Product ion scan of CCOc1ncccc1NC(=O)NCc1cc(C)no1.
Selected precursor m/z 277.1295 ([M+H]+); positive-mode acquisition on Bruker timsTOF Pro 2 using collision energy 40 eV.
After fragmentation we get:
- s (>30%): 93.0448 / 111.0555 / 137.0348
- m (5-30%): 96.0447 / 109.0400 / 119.0241
- w (<5%): 81.0451 / 83.0605 / 91.0293 / 110.0473 / 139.0503
CCS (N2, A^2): 163.2
